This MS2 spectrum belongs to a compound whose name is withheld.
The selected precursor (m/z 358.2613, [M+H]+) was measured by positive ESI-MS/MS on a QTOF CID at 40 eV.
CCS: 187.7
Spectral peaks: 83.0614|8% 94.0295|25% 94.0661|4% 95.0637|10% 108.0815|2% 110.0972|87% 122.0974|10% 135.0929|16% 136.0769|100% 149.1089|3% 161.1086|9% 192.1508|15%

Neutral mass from [M+H]+: 358.2613 - 1.0073 = 357.2540 Da.
Q: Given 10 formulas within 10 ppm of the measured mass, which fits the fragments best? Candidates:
C17H32FN5O2 +0.1 ppm, 94%
C18H36N3O2P -1.4 ppm, 94%
C12H33ClFN9 +2.5 ppm, 43%
C20H31N5O +3.3 ppm, 97%
C17H35N5OS -6.2 ppm, 94%
Fragment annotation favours C20H31N5O, with a +3.3 ppm error and RDBE of 8.
Explained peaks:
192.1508 C11H18N3+, loss of C9H14N2O
161.1086 C10H13N2+, loss of C10H19N3O
136.0769 C8H10NO+, loss of C12H22N4
135.0929 C8H11N2+, loss of C12H21N3O
122.0974 C8H12N+, loss of C12H20N4O
110.0972 C7H12N+, loss of C13H20N4O
94.0661 C6H8N+, loss of C14H24N4O
94.0295 C5H4NO+, loss of C15H28N4
83.0614 C4H7N2+, loss of C16H25N3O
The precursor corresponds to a C20H31N5O species with structure CC(C)n1cccc1C(=O)N(C)CC1CCCN(C)C1c1cncn1C.
Exact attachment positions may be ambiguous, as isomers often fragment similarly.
